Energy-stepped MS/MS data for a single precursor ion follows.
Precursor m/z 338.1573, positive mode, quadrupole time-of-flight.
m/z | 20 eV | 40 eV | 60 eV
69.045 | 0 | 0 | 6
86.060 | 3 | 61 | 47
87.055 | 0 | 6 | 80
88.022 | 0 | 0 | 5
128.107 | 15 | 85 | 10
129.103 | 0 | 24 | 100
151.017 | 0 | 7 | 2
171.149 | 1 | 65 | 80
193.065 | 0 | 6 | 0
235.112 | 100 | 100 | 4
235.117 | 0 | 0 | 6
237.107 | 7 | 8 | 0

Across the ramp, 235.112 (C9H19N2O3S+) is the base peak at the low end and 129.103 (C6H13N2O+) at the high end.
{"adduct": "[M+H]+", "fragments": "235.112 C9H19N2O3S+, 171.149 C9H19N2O+, 129.103 C6H13N2O+, 128.107 C7H14NO+, 86.060 C4H8NO+", "formula": "C13H27N3O3S2", "smiles": "C(CC)N(CCC)C(=O)NCCS(=O)(=O)N1CCSCC1"}
